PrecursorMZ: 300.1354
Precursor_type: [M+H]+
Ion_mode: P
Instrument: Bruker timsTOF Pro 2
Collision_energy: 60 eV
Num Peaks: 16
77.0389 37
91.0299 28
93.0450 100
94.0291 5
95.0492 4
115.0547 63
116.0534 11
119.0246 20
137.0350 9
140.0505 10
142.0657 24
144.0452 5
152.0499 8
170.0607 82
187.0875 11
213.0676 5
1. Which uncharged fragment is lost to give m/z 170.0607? C5H10N2O2
2. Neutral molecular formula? C16H17N3O3
3. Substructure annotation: alcohol, urea, benzene ring, pyridine
4. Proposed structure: O=C(Nc1cccc(Oc2ccccc2)n1)NC1CC(O)C1
